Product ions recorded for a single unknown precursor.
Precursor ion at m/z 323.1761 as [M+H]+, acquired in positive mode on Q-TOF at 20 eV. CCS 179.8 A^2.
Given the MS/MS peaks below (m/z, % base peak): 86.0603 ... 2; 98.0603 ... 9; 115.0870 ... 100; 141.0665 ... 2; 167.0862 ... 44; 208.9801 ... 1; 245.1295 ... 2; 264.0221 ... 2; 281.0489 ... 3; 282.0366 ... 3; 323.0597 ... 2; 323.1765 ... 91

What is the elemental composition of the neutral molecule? C20H22N2O2
Structural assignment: NC(=O)C1CCN(C(=O)CC(c2ccccc2)c2ccccc2)C1
